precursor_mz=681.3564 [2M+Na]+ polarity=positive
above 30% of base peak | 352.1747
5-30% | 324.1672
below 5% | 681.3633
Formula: C17H23N5O2. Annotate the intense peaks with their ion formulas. 352.1747 C17H23N5NaO2+. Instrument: Bruker timsTOF Pro 2. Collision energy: 20/40/60 eV combined. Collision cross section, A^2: 260.7.
